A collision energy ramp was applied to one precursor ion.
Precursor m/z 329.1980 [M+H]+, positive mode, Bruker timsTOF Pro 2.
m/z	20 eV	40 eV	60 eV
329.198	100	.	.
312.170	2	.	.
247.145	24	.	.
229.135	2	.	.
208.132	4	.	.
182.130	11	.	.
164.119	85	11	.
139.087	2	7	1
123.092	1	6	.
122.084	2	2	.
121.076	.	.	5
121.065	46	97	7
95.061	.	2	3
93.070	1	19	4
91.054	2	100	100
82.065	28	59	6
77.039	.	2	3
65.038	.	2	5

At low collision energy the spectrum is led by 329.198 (C18H25N4O2+); at high energy, 91.054 (C7H7+) takes over.
- What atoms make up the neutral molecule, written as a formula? C18H24N4O2
- Elucidated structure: COc1ccccc1CNC(=O)C(C)N1CC(n2cc(C)cn2)C1
